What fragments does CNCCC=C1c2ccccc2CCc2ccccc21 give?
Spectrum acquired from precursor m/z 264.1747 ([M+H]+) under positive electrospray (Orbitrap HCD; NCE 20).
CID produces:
strong (>30%): 264.1741 [C19H22N+] 233.1321 [C18H17+] 117.0697 [C9H9+] 105.0697 [C8H9+] 91.0540 [C7H7+]
medium (5-30%): 205.1008 [C16H13+] 191.0853 [C15H11+] 155.0853 [C12H11+] 70.0650 [C4H8N+]
weak (<5%): 218.1090 [C17H14+] 179.0853 [C14H11+] 178.0778 [C14H10+] 129.0697 [C10H9+]
